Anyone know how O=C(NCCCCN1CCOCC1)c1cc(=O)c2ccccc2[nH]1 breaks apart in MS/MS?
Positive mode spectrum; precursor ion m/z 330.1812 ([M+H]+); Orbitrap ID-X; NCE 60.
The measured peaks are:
strong (>30%): 142.1223 [C8H16NO+] 162.0546 171.0551 [C10H7N2O+]
medium (5-30%): 55.0539 [C4H7+] 100.0753 [C5H10NO+] 144.0437 [C9H6NO+] 190.0495 201.0655 [C11H9N2O2+] 225.1026 [C14H13N2O+] 243.1128 [C14H15N2O2+]
weak (<5%): 73.0643 [C4H9O+] 98.0961 [C6H12N+]
